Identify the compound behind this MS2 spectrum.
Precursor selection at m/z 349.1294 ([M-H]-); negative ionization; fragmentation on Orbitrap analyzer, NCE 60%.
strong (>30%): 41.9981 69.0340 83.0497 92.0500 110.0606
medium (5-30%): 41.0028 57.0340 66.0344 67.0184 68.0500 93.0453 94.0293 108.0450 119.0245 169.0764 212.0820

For [M-H]- the neutral molecule weighs 349.1294 + 1.0073 = 350.1367.
Formula: C19H18N4O3, -3.5 ppm, RDBE 13 (one of 39 candidates at 5 ppm).
Interpreting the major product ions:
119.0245 C6H3N2O-, loss of C13H14N2O2
110.0606 C6H8NO-, loss of C13H9N3O2
94.0293 C5H4NO-, loss of C14H13N3O2
93.0453 C5H5N2-, loss of C14H12N2O3
92.0500 C6H6N-, loss of C13H11N3O3
68.0500 C4H6N-, loss of C15H11N3O3
67.0184 C4H3O-, loss of C15H14N4O2
41.9981 CNO-, loss of C18H17N3O2; cyanate
41.0028 C2HO-, loss of C17H16N4O2
Likely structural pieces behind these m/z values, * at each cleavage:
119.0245 *C(=O)Nc1ccccn1
110.0606 *Cc1c(C)noc1C
94.0293 *c1c(C)noc1C
93.0453 *Nc1ccccn1
Formula C19H18N4O3 - structure Cc1noc(C)c1CC(=O)Nc1cccc(C(=O)Nc2ccccn2)c1.
